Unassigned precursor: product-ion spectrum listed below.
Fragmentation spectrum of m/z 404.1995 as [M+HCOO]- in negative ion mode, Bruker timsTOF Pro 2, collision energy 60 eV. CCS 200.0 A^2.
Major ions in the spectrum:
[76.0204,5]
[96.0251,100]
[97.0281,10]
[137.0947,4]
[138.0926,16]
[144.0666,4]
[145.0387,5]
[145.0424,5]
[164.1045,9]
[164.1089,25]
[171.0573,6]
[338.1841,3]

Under [M+HCOO]-, neutral M equals 404.1995 - 44.9982 = 359.2013 Da.
Taking C20H26FN3O2 from the 40 candidates at 10 ppm (+1.1 ppm error, RDBE 9).
Assign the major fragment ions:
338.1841 C20H24N3O2-, loss of CH3FO2
138.0926 C8H12NO-, loss of C13H15FN2O3
96.0251 C5H3FN-, loss of C16H24N2O4
Substructures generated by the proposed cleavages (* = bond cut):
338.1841 *c1cnccc1C(=O)N1CCC(NC(=O)C23CCCCC2C3)CC1C
138.0926 *NC(=O)C12CCCCC1C2
96.0251 *c1ccncc1F
Output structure C1CCCC2CC12C(=O)NC1CCN(C(=O)c2ccncc2F)C(C)C1, formula C20H26FN3O2.
